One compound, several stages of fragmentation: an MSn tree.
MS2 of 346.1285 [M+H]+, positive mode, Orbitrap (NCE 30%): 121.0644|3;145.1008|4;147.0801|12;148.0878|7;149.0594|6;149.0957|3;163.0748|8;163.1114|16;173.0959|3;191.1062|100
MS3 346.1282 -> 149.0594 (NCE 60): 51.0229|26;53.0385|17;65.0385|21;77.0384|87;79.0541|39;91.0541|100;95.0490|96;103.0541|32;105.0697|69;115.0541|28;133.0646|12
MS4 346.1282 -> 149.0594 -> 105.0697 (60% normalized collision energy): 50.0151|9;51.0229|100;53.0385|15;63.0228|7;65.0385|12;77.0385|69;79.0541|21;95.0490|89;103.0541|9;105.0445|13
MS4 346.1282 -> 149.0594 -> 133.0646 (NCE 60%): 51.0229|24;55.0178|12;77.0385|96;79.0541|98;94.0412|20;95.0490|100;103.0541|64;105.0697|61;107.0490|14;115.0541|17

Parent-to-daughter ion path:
C18H20NO6+ -(C9H11NO4)-> C9H9O2+ -(CO2)-> C8H9+
C18H20NO6+ -(C9H11NO4)-> C9H9O2+ -(O)-> C9H9O+
1. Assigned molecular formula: C18H19NO6
2. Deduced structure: CCOc1cc2c(cc1CNC(=O)c1ccc(C(=O)O)o1)OC(C)C2
3. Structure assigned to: 5-{[(5-ethoxy-2-methyl-2,3-dihydro-1-benzofuran-6-yl)methyl]carbamoyl}furan-2-carboxylic acid
